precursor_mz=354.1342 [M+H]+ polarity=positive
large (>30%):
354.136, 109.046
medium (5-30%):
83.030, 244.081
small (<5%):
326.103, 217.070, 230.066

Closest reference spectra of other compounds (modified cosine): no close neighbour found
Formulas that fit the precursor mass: C16H15F4N5 (+1.6 ppm), C13H16F5N5O (-1.6 ppm), C13H22ClF2N5S (+4.7 ppm), C12H24ClN5O3S (-5.4 ppm); 75 CHNOPSFCl formulas within 10 ppm
Chemical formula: C16H15F4N5
What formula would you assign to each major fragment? 244.081 C9H9F3N5+, 109.046 C7H6F+
Key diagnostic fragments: 109.046 = fluorobenzyl
Compound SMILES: Cc1cc(N(CC)Cc2cccc(F)c2)n2nc(C(F)(F)F)nc2n1
MS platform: Bruker timsTOF Pro 2
Which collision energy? 20/40/60 eV combined
CCS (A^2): 178.7
